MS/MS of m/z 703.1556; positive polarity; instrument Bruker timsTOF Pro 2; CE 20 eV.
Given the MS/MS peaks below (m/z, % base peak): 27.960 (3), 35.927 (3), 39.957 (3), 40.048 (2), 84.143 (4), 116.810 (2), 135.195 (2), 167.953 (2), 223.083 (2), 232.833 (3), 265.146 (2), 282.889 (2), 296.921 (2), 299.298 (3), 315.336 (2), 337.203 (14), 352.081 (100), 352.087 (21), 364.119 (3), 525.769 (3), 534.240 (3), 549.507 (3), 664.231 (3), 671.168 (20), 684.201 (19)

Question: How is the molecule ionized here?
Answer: [2M+H]+
Question: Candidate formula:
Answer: C15H9F4N5O
